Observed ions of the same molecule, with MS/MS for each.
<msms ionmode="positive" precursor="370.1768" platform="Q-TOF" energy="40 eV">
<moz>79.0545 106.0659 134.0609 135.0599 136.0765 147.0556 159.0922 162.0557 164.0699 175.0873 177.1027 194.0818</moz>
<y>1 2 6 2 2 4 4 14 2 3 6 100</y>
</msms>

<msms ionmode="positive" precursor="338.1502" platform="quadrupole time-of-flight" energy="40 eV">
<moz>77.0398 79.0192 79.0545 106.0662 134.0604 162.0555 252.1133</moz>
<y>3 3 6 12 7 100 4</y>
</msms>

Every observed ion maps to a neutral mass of 369.1695 from 370.1768 as [M+H]+, 369.1691 from 338.1502 as [M+H-CH3OH]+.
- Determine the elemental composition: C20H23N3O4
- Which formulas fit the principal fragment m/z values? from the [M+H-CH3OH]+ precursor, 252.1133 C15H14N3O+, 162.0555 C9H8NO2+, 134.0604 C8H8NO+, 106.0662 C7H8N+, 79.0545 C6H7+
- Give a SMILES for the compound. C(=O)(OC)c1c(CC)[nH]c(C(=O)Nc2ccccc2N2CCCC2=O)c1C
